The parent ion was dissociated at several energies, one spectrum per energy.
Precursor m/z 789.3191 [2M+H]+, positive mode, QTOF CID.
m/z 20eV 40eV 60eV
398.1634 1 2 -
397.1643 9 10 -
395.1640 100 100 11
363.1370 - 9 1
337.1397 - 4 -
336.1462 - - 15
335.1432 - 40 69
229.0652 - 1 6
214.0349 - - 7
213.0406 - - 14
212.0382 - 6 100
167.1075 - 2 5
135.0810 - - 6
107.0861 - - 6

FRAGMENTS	212.0382 C9H10NO3S+
FORMULA	C19H26N2O5S
SMILES	COC(=O)C1CC2CCCCC2N1C(=O)c1ccc(S(=O)(=O)N(C)C)cc1
